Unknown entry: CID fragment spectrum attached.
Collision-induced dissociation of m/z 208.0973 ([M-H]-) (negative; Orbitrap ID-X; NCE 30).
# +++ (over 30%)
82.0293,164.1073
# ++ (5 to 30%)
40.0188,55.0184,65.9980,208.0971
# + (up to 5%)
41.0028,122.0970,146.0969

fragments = 164.1073 C10H14NO-, 122.0970 C8H12N-, 82.0293 C4H4NO-, 65.9980 C3NO-
formula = C11H15NO3
rdbe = 5
smiles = n1oc(C)c(C(=O)O)c1C1CCCCC1
